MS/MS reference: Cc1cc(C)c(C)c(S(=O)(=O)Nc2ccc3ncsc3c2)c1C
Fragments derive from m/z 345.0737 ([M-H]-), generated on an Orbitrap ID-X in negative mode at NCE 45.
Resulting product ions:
m/z = 148.0092; 149.0170; 149.0963; 191.0388; 211.9710; 281.1107; 345.0727
rel_int = 100; 7; 3; 4; 10; 17; 28
ann = C7H4N2S-; C7H5N2S-; -; -; C7H4N2O2S2-; -; C17H17N2O2S2-
